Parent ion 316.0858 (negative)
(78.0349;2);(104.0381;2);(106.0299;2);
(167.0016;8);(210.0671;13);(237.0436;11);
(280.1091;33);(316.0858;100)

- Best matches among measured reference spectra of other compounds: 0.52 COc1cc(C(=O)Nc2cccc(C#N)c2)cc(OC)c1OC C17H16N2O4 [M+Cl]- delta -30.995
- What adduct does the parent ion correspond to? [M-H]-
- Candidate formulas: C11H21F2NO3S2 (0.0 ppm), C16H16ClN3O2 (-0.1 ppm), C12H14F3N5S (+2.8 ppm), C13H17ClFN3O3 (-3.7 ppm), C9H13ClFN9O (+4.8 ppm); 24 CHNOPSFCl formulas within 5 ppm
- Which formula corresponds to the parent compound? C16H16ClN3O2
- Annotate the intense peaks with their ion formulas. 280.1091 C16H14N3O2-; 237.0436 C11H10ClN2O2-; 210.0671 C12H8N3O-; 167.0016 C7H4ClN2O-
- RDBE: 10
- Which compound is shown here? N-[5-(butyrylamino)-2-chlorophenyl]isonicotinamide
- Which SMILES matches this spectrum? CCCC(=O)Nc1ccc(Cl)c(NC(=O)c2ccncc2)c1
- Instrument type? Orbitrap ID-X, MSn scans merged into one pseudo-MS2
- Which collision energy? merged NCE 20/30/40/60
